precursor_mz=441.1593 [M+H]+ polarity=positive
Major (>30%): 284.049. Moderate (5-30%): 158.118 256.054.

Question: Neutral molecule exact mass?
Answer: 440.1518
Question: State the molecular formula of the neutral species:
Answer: C22H24N4O4S
Question: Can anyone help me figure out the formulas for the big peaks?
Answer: 256.054 C13H10N3OS+, 158.118 C8H16NO2+
Question: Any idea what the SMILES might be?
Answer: CCOC(=O)C1CCN(C(=O)Cn2nc(C)c3sc(-c4ccccc4)nc3c2=O)CC1
Question: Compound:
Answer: ETHYL 1-(2-{7-METHYL-4-OXO-2-PHENYL-4H,5H-[1,3]THIAZOLO[4,5-D]PYRIDAZIN-5-YL}ACETYL)PIPERIDINE-4-CARBOXYLATE
Question: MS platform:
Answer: Orbitrap ID-X
Question: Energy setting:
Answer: NCE 20%
